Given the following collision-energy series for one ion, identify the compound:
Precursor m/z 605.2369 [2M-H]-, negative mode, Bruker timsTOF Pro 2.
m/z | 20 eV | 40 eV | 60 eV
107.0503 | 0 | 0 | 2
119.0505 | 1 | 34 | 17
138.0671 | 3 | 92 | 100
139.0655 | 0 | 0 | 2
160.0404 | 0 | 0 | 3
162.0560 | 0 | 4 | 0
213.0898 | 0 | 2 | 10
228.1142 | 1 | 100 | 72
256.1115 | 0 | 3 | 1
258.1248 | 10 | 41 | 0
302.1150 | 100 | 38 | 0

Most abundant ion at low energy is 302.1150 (C15H16N3O4-); at high energy it is 138.0671 (C6H8N3O-).
Q: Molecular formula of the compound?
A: C15H17N3O4
Q: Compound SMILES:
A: COc1ccc(CNC(=O)c2cc(C)nn2C)cc1C(=O)O
